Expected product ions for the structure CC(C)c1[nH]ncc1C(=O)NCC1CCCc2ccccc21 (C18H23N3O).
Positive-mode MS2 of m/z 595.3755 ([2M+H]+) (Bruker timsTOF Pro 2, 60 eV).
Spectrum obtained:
116.0253:3[C6H2N3+] 117.0704:9[C9H9+] 137.0720:100[C7H9N2O+] 145.1034:72 298.1898:12[C18H24N3O+]
Ion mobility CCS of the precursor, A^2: 245.7
